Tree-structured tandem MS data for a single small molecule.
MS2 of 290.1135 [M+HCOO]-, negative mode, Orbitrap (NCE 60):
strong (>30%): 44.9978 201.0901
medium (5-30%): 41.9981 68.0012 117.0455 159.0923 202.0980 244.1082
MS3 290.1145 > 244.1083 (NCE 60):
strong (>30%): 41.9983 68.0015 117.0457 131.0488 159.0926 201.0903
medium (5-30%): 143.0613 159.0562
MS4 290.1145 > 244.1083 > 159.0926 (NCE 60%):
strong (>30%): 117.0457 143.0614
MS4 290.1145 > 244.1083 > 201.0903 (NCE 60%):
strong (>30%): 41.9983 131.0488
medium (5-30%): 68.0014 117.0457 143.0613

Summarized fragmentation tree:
C14H16N3O4- -(CH2O2)-> C13H14N3O2- -(C3H3NO2)-> C10H11N2-
C14H16N3O4- -(CH2O2)-> C13H14N3O2- -(C2H3O)-> C11H11N3O-
Formula	C13H15N3O2
Class	Benzenoids > Benzene and substituted derivatives > Anilides
Smiles	CC(=O)Nc1ccc(C2=NNC(=O)CC2C)cc1
